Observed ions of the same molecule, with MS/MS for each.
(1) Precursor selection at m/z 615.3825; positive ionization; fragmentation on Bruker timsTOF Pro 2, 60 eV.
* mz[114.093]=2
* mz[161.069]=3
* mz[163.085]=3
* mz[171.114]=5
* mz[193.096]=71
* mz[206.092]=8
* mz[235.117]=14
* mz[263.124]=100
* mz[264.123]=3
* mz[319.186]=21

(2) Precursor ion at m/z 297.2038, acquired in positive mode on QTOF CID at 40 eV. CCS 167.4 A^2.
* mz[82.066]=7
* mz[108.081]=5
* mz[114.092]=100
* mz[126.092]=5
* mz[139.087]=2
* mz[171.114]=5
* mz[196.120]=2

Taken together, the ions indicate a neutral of 296.1966 from 615.3825 as [2M+Na]+; 296.1965 from 297.2038 as [M+H]+.
formula: C13H24N6O2
fragments: from the [M+H]+ precursor, 171.114 C8H15N2O2+, 126.092 C7H12NO+, 114.092 C6H12NO+, 108.081 C7H10N+, 82.066 C5H8N+
smiles: C1CN(Cc2nnnn2C(C)(C)C)C(COC)(C(N)=O)C1
